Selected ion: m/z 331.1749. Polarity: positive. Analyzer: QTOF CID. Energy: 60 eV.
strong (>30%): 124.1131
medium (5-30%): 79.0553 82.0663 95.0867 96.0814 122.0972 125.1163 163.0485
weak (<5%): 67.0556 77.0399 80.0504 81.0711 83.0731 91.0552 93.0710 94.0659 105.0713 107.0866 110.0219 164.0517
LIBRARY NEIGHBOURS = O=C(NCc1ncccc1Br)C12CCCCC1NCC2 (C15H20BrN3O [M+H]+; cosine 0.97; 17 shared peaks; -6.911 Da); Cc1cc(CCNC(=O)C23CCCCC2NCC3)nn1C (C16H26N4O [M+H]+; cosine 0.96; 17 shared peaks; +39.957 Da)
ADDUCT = [M+H]+
CANDIDATE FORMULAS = C15H21F3N4O (+2.7 ppm), C13H27FO8 (-4.2 ppm), C20H26O2S (+6.9 ppm), C14H23FN4O4 (-8.2 ppm), C15H27N2O4P (-9.8 ppm); 41 CHNOPSFCl formulas within 10 ppm
FORMULA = C15H21F3N4O
SMILES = Cn1nc(CNC(=O)C23CCCCC2NCC3)cc1C(F)(F)F
